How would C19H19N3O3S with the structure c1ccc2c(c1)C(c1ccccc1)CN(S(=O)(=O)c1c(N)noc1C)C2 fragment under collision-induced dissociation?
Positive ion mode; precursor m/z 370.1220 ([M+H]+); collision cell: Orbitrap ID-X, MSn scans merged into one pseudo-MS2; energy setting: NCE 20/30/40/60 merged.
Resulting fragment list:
strong (>30%): 91.0541 [C7H7+] 115.0542 [C9H7+] 178.0778 [C14H10+] 193.1012 [C15H13+] 208.1122 [C15H14N+]
medium (5-30%): 55.0289 [C2H3N2+] 89.0385 [C7H5+] 117.0572 [C8H7N+] 127.0543 130.0651 [C9H8N+] 131.0729 [C9H9N+] 145.0649 154.0651 155.0604 179.0856 [C14H11+] 218.0272 370.1229 [C19H20N3O3S+]
weak (<5%): 65.0385 152.0620 165.0699 [C13H9+]
